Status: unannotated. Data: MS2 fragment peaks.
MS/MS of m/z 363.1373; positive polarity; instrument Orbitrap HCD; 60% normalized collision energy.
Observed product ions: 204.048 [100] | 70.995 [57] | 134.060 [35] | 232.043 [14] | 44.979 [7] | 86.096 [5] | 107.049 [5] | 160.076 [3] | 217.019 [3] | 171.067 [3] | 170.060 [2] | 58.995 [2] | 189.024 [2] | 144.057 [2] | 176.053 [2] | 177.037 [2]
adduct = [M+H]+
formula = C18H22N2O4S
smiles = c1(-c2ccccc2OC)nc(CC(=O)NC(CC(C)C)C(=O)O)cs1
